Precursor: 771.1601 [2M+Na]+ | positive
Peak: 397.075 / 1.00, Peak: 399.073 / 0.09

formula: C17H15FN4O3S
instrument: Bruker timsTOF Pro 2
collision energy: 20/40/60 eV combined
ccs: 249.3
